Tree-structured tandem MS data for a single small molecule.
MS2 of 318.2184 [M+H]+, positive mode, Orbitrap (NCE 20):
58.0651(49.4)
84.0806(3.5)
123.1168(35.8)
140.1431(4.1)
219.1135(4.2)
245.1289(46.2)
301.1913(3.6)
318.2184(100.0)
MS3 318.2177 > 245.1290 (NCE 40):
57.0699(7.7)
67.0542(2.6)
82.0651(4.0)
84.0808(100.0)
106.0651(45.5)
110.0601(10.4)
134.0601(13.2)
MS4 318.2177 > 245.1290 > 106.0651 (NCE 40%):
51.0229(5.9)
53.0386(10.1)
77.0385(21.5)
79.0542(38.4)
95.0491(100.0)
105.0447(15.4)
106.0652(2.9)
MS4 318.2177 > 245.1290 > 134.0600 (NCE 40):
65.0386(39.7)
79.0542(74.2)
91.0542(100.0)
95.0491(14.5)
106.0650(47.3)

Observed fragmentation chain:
C18H28N3O2+ -(C4H11N)-> C14H17N2O2+ -(C7H9NO2)-> C7H8N+
C18H28N3O2+ -(C4H11N)-> C14H17N2O2+ -(C6H9NO)-> C8H8NO+
formula: C18H27N3O2
class: Amino acids, peptides, and analogues
smiles: Cc1ccc(NC(=O)C(=O)NC2CC(C)(C)NC(C)(C)C2)cc1
